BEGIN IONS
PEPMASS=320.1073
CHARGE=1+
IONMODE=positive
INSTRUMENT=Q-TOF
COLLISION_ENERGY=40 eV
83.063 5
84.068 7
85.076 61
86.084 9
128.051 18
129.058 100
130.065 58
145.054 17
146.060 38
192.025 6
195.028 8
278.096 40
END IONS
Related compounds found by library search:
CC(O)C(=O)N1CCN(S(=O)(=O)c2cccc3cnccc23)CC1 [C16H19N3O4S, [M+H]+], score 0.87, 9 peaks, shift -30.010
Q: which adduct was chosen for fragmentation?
[M+H]+
Formulas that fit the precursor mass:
C15H15ClFN5 (+0.1 ppm), C14H22ClNO3S (-2.7 ppm), C15H17N3O3S (+3.0 ppm), C12H16ClF2N5O (-3.5 ppm), C10H18ClN7OS (+5.7 ppm); 61 CHNOPSFCl formulas within 10 ppm
Predicted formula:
C15H17N3O3S
Product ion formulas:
278.096 C13H16N3O2S+, 130.065 C9H8N+, 129.058 C9H7N+, 86.084 C4H10N2+, 85.076 C4H9N2+, 84.068 C4H8N2+
Candidate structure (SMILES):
O=C(C)N1CCN(S(=O)(=O)c2cccc3cnccc23)CC1
